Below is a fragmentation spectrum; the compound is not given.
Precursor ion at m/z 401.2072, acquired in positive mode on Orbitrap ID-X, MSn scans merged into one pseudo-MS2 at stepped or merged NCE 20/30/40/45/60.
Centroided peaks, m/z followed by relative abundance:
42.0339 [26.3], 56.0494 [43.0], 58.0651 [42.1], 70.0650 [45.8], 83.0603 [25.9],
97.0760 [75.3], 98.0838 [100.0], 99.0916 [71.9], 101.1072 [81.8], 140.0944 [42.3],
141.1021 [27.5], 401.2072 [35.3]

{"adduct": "[M+H]+", "formula": "C22H28N2O5", "smiles": "Cc1cc(=O)oc2c3c(cc(OCC(=O)N4CCN(C)CC4)c12)OC(C)(C)CC3"}
